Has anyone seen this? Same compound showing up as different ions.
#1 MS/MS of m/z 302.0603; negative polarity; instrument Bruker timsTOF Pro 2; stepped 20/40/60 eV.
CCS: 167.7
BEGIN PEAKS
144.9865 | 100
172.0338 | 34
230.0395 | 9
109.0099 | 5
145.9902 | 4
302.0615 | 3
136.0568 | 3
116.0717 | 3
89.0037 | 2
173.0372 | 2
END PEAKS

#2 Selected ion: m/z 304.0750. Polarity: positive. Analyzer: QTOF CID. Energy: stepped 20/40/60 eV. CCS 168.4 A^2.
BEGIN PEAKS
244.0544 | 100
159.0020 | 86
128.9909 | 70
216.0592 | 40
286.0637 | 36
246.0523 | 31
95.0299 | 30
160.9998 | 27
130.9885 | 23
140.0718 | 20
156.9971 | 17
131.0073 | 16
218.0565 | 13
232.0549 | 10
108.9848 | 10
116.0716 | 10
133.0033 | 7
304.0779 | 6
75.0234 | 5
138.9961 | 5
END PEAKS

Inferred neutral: 303.0676 from 302.0603 as [M-H]-; 303.0677 from 304.0750 as [M+H]+
formula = C13H15ClFNO4
fragments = from the [M+H]+ precursor, 244.0544 C11H12ClFNO2+; 216.0592 C10H12ClFNO+; 159.0020 C7H5ClFO+; 128.9909 C6H3ClF+; 95.0299 C6H4F+
smiles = CCN(CCC(=O)O)C(=O)COc1ccc(F)c(Cl)c1
